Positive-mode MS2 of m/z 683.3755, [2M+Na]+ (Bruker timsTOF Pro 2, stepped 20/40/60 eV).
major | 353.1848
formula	C19H26N2O3
precursor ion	C38H52N4NaO6+
